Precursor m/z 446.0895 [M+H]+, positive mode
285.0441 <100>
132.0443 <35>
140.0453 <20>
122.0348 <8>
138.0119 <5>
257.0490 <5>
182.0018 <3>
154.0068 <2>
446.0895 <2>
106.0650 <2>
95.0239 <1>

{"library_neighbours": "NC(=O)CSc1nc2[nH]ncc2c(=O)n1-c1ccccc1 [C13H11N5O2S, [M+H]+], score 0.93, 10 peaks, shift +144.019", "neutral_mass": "445.0820", "candidate_formulas": "C20H14F3N5O2S (+0.4 ppm), C16H13FN9O4P (+2.3 ppm), C20H17FN3O6P (-3.8 ppm), C16H23Cl2F2N3O3S (+3.8 ppm), C21H15F3N3O3P (+4.3 ppm); 151 CHNOPSFCl formulas within 5 ppm", "formula": "C20H14F3N5O2S", "smiles": "O=C(CSc1nc2[nH]ncc2c(=O)n1-c1ccccc1)Nc1cccc(C(F)(F)F)c1", "instrument": "Orbitrap ID-X", "collision_energy": "stepped or merged NCE 15/20/60"}
